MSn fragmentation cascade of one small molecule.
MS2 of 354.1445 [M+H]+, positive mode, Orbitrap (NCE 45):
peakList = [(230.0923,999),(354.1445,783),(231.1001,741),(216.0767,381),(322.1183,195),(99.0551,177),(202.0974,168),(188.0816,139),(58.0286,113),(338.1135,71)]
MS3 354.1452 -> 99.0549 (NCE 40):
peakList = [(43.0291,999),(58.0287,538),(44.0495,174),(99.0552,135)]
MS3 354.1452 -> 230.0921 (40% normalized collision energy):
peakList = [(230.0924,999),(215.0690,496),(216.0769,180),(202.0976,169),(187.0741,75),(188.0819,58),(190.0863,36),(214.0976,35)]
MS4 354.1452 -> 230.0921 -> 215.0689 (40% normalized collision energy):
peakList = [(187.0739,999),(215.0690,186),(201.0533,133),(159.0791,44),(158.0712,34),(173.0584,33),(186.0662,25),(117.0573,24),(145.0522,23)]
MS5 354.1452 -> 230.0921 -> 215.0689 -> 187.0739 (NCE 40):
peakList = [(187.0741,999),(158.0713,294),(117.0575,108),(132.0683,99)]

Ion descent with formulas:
C19H20N3O4+ -(C7H8O2)-> C12H12N3O2+ -(CH3)-> C11H9N3O2+ -(CO)-> C10H9N3O+
Give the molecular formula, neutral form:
C19H19N3O4
What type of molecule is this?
Organoheterocyclic compounds > Diazines > Pyrimidines and pyrimidine derivatives
Predicted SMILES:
COc1cccc(Oc2c(C)nc(N)nc2-c2ccc(OC)cc2O)c1
